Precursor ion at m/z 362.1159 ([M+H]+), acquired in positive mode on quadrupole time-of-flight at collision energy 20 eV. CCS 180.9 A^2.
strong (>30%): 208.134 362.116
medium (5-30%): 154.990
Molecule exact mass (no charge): 361.1081
Which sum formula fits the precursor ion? C19H21ClNO4+
Which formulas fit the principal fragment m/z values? 208.134 C12H18NO2+, 154.990 C7H4ClO2+
Can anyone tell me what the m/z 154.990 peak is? C7H4ClO2+
For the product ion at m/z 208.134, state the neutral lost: C7H3ClO2
What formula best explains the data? C19H20ClNO4
Unsaturation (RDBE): 10
Annotated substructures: amide, phenol, methoxy, benzene ring, aryl chloride
Elucidated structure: COc1cc2c(cc1OC)CCN(C(=O)c1cc(Cl)ccc1O)CC2
